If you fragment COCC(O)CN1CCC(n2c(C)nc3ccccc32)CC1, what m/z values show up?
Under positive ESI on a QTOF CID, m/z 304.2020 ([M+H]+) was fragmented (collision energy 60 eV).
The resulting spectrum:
Tall, > 30 % | 98.0970
Medium, 5–30 % | 70.0658 82.0657 83.0736 92.0499 96.0814 110.0969 133.0765
